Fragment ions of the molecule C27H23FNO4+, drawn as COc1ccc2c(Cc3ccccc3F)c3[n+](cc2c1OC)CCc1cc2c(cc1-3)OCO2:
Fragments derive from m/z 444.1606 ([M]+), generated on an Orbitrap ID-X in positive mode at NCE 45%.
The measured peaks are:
400.1358 68
414.1160 65
428.1301 100
